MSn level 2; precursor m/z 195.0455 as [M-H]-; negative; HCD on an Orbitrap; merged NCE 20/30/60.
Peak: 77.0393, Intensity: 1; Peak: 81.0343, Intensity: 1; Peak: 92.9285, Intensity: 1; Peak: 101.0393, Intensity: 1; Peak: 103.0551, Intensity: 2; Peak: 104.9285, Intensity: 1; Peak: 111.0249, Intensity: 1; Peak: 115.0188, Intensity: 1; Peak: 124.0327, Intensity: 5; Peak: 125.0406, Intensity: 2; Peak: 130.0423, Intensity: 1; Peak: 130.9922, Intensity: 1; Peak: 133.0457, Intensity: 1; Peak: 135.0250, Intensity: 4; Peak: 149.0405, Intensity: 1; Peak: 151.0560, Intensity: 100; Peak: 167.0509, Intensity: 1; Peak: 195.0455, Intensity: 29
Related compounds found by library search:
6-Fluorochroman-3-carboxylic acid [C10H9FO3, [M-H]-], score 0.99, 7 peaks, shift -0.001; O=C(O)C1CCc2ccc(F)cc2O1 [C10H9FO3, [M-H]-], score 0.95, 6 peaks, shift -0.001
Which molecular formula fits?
C10H9FO3
What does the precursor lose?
CO2 (carbon dioxide) to 151.0560
What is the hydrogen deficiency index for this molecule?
6
Structure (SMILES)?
C1Cc2cc(F)ccc2OC1C(=O)O
